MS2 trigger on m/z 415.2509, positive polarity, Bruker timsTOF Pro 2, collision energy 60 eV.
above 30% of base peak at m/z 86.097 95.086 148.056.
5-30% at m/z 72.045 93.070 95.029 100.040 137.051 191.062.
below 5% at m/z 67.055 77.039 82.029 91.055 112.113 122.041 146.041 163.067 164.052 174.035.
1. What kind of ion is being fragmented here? [M+H]+
2. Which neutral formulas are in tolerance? C23H31FN4O2 (+1.3 ppm), C26H30N4O (+4.0 ppm), C17H36ClFN4O4 (+6.5 ppm); 71 CHNOPSFCl formulas within 10 ppm
3. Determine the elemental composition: C23H31FN4O2
4. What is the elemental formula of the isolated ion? C23H32FN4O2+
5. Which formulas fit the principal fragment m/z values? 191.062 C10H8FN2O+; 137.051 C7H6FN2+; 95.086 C7H11+; 93.070 C7H9+; 86.097 C5H12N+
6. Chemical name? 3-[3-(4-fluorophenyl)-1,2,4-oxadiazol-5-yl]-N-{[1-(piperidin-1-yl)cyclohexyl]methyl}propanamide
7. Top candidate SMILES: O=C(CCc1nc(-c2ccc(F)cc2)no1)NCC1(N2CCCCC2)CCCCC1
